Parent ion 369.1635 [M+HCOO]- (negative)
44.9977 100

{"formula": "C17H22F2N2O2", "precursor_ion": "C18H23F2N2O4-", "smiles": "O=C(NCC1CCOc2ccccc21)NC1CCC(F)(F)CC1", "instrument": "Orbitrap ID-X", "collision_energy": "NCE 60%"}
